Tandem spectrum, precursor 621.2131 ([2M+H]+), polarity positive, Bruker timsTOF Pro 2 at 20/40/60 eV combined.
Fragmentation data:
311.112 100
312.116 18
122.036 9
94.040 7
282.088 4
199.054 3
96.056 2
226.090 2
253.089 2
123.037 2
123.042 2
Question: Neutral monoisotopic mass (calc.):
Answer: 310.1041
Question: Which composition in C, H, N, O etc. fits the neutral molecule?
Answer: C14H13F3N4O
Question: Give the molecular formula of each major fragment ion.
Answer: 311.112 C14H14F3N4O+; 94.040 C4H4N3+
Question: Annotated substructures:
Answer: amide; benzene ring; trifluoromethyl
Question: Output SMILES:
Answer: Nc1nccnc1C(=O)Nc1ccccc1CCC(F)(F)F
